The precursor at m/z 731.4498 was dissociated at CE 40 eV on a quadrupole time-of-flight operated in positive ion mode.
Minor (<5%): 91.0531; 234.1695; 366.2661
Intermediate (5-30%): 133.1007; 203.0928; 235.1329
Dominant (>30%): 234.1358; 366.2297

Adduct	[2M+H]+
Formula	C21H27N5O
Precursor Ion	C42H55N10O2+
Diagnostic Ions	91.0531 = benzyl/tropylium
Smiles	Cc1nn(C)c(C)c1-c1cc(C(=O)N(C)C(c2ccccc2)C(C)C)[nH]n1
